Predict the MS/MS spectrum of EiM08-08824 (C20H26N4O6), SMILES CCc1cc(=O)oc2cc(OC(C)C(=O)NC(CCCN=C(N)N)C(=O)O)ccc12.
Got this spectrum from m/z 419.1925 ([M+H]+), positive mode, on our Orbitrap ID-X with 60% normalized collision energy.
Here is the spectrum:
s, > 30 %: 70.0647 [C4H8N+], 171.0886, 191.0697 [C11H11O3+], 217.0855 [C13H13O3+]
m, 5–30 %: 44.0493 [C2H6N+], 71.0488 [C4H7O+], 73.0630 [C2H7N3+], 87.0787 [C3H9N3+], 100.0864 [C4H10N3+], 126.0909 [C7H12NO+], 189.0540 [C11H9O3+], 189.0903 [C12H13O2+]
